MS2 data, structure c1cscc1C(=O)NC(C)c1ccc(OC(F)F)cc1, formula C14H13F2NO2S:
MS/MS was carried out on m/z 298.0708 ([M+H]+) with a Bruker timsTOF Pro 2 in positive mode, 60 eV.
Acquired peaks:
77.038,55 (C6H5+)
85.010,8 (C4H5S+)
91.054,31 (C7H7+)
93.070,29 (C7H9+)
103.054,56 (C8H7+)
110.990,7 (C5H3OS+)
121.065,100 (C8H9O+)
Ion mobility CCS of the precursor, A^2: 165.9
